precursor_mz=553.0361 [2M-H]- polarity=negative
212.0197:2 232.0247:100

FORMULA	C10H9F2NO4S
PRECURSOR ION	C20H17F4N2O8S2-
FRAGMENTS	232.0247 C9H8F2NO2S-
GROUPS	carboxylic acid; sulfonamide; benzene ring; aryl fluoride
SMILES	C1CC1NS(=O)(=O)c1ccc(F)c(C(=O)O)c1F
INSTRUMENT	Bruker timsTOF Pro 2
COLLISION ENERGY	20 eV
CCS	203.3
